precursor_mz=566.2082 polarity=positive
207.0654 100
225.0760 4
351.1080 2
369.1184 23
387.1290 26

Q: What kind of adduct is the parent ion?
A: [M+NH4]+
Q: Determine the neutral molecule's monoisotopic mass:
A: 548.1741
Q: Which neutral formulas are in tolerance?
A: C23H32O15 (+0.5 ppm), C28H31ClF6S (+0.8 ppm), C26H26Cl2N10 (+4.5 ppm); 306 CHNOPSFCl formulas within 5 ppm
Q: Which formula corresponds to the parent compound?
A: C23H32O15
Q: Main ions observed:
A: 387.1290 C17H23O10+, 369.1184 C17H21O9+, 225.0760 C11H13O5+, 207.0654 C11H11O4+
Q: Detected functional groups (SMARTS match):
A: ester, phenol, alcohol, methoxy, glycoside, benzene ring
Q: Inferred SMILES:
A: COc1cc(C=CC(=O)OCC2OC(OC3(CO)OC(CO)C(O)C3O)C(O)C(O)C2O)cc(OC)c1O
Q: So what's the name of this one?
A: Sibiricose A1
Q: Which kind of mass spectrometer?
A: Orbitrap ID-X
Q: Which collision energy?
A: NCE 15
